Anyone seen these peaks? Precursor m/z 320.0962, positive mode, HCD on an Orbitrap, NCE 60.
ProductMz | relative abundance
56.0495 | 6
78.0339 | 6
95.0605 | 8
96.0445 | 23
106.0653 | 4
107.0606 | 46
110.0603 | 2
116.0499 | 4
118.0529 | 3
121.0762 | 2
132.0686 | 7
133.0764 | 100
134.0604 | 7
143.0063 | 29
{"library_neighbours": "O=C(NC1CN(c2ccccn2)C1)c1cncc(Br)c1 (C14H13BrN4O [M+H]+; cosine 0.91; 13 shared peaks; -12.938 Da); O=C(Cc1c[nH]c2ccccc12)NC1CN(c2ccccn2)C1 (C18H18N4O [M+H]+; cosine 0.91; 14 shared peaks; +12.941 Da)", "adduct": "[M+H]+", "formula": "C16H15ClFN3O", "fragments": "143.0063 C7H5ClF+; 133.0764 C8H9N2+; 107.0606 C6H7N2+; 96.0445 C5H6NO+; 95.0605 C5H7N2+", "smiles": "O=C(Cc1c(F)cccc1Cl)NC1CN(c2ccccn2)C1", "name": "2-(2-chloro-6-fluorophenyl)-N-[1-(pyridin-2-yl)azetidin-3-yl]acetamide"}
